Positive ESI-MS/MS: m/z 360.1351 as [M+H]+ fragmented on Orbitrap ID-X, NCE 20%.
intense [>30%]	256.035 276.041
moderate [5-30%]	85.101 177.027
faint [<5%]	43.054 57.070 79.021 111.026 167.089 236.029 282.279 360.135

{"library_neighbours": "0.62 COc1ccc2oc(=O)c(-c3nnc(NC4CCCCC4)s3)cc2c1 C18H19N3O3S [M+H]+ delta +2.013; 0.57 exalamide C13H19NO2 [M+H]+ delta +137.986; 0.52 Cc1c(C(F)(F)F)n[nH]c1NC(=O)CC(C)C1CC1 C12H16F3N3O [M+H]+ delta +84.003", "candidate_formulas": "C16H20F3N3OS (-0.3 ppm), C11H15F2N9O3 (+3.4 ppm), C15H19F2N3O5 (-4.0 ppm), C13H21N5O5S (+4.1 ppm), C12H22N7O2PS (-4.2 ppm); 44 CHNOPSFCl formulas within 5 ppm", "formula": "C16H20F3N3OS", "fragments": "276.041 C10H9F3N3OS+, 256.035 C10H8F2N3OS+, 177.027 C6H4F3N2O+, 167.089 C10H15S+, 85.101 C6H13+", "class": "Azoles / Pyrazoles", "groups": "amide; thiophene; pyrazole; trifluoromethyl", "smiles": "CC(C)CC(C)c1sccc1NC(=O)c1cn(C)nc1C(F)(F)F", "name": "Penthiopyrad"}
